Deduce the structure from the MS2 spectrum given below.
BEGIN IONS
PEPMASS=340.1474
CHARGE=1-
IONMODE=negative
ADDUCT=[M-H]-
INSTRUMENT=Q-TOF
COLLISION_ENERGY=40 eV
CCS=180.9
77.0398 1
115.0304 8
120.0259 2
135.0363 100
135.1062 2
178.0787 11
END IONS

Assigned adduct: [M-H]-. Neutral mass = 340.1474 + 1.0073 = 341.1547 Da.
Elemental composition C19H20FN3O2 (+2.1 ppm, RDBE 11), picked from 47 formulas within 10 ppm.
Candidate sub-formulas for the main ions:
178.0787 C9H9FN3-, loss of C10H10O2
135.0363 C7H4FN2-, loss of C12H15NO2
115.0304 C7H3N2-, loss of C12H16FNO2
Bond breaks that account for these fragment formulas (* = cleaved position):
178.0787 *NCCNc1cccc(F)c1C#N
135.0363 *Nc1cccc(F)c1C#N
115.0304 *Nc1cccc(*)c1C#N
With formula C19H20FN3O2, the structure that explains the spectrum is CC(OCc1ccccc1)C(=O)NCCNc1cccc(F)c1C#N.
